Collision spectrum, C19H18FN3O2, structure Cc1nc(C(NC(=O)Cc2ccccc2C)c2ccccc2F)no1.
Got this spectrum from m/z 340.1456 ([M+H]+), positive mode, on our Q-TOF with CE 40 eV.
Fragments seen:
105.0704 98 C8H9+
122.0407 30 C7H5FN+
124.0564 36 C7H7FN+
149.0517 100 C8H6FN2+
150.0357 58 C8H5FNO+
191.0622 64 C10H8FN2O+
CCS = 174.2
